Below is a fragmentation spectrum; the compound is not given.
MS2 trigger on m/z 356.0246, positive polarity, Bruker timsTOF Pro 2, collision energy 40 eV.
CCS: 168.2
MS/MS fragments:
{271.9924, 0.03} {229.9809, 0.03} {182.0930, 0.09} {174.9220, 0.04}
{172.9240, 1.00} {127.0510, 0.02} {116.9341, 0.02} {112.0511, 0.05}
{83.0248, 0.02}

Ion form [M+H]+; neutral M computed as 356.0246 - 1.0073 = 355.0173.
Allowing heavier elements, C13H14BrN3O4 fits at +1.6 ppm (RDBE 8).
Assigned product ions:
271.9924 C10H11BrNO3+, loss of C3H4N2O
229.9809 C8H9BrNO2+, loss of C5H6N2O2
182.0930 C8H12N3O2+, loss of C5H3BrO2
172.9240 C5H2BrO2+, loss of C8H13N3O2
112.0511 C4H6N3O+, loss of C9H9BrO3
The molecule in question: (2R,6R)-4-(5-bromofuran-2-carbonyl)-2-methyl-6-(5-methyl-1,3,4-oxadiazol-2-yl)morpholine (C13H14BrN3O4), SMILES Cc1nnc(C2CN(C(=O)c3ccc(Br)o3)CC(C)O2)o1.
This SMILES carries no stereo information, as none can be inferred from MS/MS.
